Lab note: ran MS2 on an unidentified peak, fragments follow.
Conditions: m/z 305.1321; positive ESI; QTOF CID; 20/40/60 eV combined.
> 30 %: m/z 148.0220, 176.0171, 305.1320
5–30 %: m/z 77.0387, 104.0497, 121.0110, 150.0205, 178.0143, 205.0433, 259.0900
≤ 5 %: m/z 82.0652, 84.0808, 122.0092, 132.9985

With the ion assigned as [M+H]+, the free molecule has mass 305.1321 - 1.0073 = 304.1248.
Q: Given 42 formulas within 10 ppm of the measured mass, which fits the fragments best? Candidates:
C7H22FN6O2PS +0.5 ppm, 77%
C10H19F3N2O5 +0.7 ppm, 77%
C16H20N2O2S +0.9 ppm, 95%
Fragment-based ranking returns C16H20N2O2S; error = +0.9 ppm, RDBE = 8.
Fragments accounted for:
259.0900 C14H15N2OS+, loss of ethanol (C2H6O)
205.0433 C10H9N2OS+, loss of C6H12O
176.0171 C9H6NOS+, loss of C7H15NO
148.0220 C8H6NS+, loss of C8H15NO2
104.0497 C7H6N+, loss of C9H15NO2S
77.0387 C6H5+, loss of C10H16N2O2S; phenyl
Putative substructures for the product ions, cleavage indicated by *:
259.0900 *CC1CCN(C(=O)c2nsc3ccc(C)cc23)C1
176.0171 *C(=O)c1nsc2ccc(C)cc12
148.0220 *c1nsc2ccc(C)cc12
This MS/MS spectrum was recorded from CCOCC1CCN(C(=O)c2nsc3ccc(C)cc23)C1, which has the formula C16H20N2O2S.
